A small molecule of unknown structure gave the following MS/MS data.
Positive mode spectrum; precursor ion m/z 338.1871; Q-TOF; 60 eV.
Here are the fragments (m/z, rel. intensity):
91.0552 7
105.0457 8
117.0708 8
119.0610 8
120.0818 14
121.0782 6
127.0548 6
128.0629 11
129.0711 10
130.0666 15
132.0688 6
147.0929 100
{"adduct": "[M+H]+", "formula": "C20H23N3O2", "smiles": "c1ccc2c(c1)C(CO)N(C(=O)c1cc(N3CCCC3)ccn1)CC2"}
